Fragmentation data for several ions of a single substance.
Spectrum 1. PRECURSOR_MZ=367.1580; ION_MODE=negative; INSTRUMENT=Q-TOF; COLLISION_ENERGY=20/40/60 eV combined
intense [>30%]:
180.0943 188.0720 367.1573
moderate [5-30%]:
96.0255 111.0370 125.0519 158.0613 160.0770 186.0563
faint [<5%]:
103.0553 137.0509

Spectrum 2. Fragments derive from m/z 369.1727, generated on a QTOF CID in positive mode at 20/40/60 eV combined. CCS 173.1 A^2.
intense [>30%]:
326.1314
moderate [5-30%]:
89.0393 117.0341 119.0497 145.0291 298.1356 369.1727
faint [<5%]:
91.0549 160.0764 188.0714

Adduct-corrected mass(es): 368.1653 from 367.1580 as [M-H]-; 368.1654 from 369.1727 as [M+H]+.
Empirical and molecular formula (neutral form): C20H21FN4O2. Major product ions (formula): from the [M+H]+ precursor, 326.1314 C18H17FN3O2+, 298.1356 C17H17FN3O+, 145.0291 C9H5O2+, 119.0497 C8H7O+. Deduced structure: CN1CC(C(=O)N2CCN(c3cncc(F)c3)CC2)c2ccccc2C1=O.
